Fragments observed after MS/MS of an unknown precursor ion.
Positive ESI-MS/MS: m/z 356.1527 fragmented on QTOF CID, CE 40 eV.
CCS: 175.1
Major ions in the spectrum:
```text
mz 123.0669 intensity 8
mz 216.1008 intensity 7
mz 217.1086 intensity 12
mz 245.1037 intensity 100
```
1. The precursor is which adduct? [M+H]+
2. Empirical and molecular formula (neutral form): C18H18FN5O2
3. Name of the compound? 5-({4-[(6-fluoropyridin-3-yl)methoxy]-3-methoxyphenyl}methyl)pyrimidine-2,4-diamine
4. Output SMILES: COc1cc(Cc2cnc(N)nc2N)ccc1OCc1ccc(F)nc1
